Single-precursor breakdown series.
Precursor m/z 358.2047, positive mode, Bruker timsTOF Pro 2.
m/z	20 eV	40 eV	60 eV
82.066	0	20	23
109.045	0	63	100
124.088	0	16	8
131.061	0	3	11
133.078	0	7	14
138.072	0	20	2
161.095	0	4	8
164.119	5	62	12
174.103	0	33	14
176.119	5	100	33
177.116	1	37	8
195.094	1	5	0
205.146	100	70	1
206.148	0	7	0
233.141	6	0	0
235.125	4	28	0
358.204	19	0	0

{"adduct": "[M+H]+", "formula": "C19H24FN5O", "name": "2-{2-[6-(dimethylamino)pyridazin-3-yl]pyrrolidin-1-yl}-N-[(2-fluorophenyl)methyl]acetamide", "smiles": "CN(C)c1ccc(C2CCCN2CC(=O)NCc2ccccc2F)nn1"}
